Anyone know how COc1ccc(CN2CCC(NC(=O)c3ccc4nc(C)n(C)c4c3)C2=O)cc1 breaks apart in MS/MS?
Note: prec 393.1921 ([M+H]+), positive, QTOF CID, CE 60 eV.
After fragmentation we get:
-----
216.114 | 100.0,
146.085 | 92.6,
145.077 | 21.6,
173.074 | 18.6,
201.091 | 13.3,
189.103 | 11.5,
228.114 | 10.6,
175.087 | 5.4,
190.100 | 4.8,
131.061 | 4.6,
172.088 | 4.3,
121.066 | 3.3,
107.050 | 2.7
-----
Ion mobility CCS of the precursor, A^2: 212.5
